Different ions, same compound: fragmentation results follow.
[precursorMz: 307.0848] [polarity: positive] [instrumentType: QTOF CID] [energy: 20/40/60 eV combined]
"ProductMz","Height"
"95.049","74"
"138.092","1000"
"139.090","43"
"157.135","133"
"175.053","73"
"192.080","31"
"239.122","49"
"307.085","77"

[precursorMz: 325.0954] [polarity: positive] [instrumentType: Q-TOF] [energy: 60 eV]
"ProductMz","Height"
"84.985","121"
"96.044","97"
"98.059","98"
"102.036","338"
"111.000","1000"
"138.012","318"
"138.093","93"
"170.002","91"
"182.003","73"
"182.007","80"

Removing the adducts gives 324.0881 from 307.0848 as [M+H-H2O]+, 324.0881 from 325.0954 as [M+H]+.
FORMULA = C15H17ClN2O4
FRAGMENTS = from the [M+H]+ precursor, 170.002 C7H5ClNO2+, 138.093 C8H12NO+, 138.012 C7H5ClN+, 102.036 C7H4N+, 96.044 C5H6NO+
NAME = 3-(6-chloro-2-oxo-2,3-dihydro-1,3-benzoxazol-3-yl)-N-cyclopropyl-N-(2-hydroxyethyl)propanamide
SMILES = c12ccc(Cl)cc1oc(=O)n2CCC(=O)N(CCO)C1CC1
